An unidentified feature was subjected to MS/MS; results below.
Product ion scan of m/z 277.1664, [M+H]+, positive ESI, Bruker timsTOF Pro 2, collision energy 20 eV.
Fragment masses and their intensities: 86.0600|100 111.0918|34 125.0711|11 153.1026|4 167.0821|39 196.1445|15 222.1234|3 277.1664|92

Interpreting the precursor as [M+H]+ gives M = 277.1664 - 1.0073, i.e. 276.1591 Da.
Within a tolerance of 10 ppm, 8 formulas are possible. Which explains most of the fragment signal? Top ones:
C14H20N4O2 +1.8 ppm, 100%
C11H21FN4O3 -2.3 ppm, 80%
C12H25N2O3P -4.2 ppm, 73%
C13H25ClN2O2 -4.8 ppm, 65%
Record: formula C14H20N4O2; mass accuracy +1.8 ppm; RDBE 7; chosen by fragment support.
Given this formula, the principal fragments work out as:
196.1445 C10H18N3O+, loss of C4H3NO
167.0821 C8H11N2O2+, loss of C6H10N2
125.0711 C6H9N2O+, loss of C8H12N2O
111.0918 C6H11N2+, loss of C8H10N2O2
86.0600 C4H8NO+, loss of C10H13N3O
The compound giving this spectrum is N-(prop-2-yn-1-yl)-3-(1,3,5-trimethyl-1H-pyrazol-4-yl)morpholine-4-carboxamide, C14H20N4O2, SMILES C#CCNC(=O)N1CCOCC1c1c(C)nn(C)c1C.
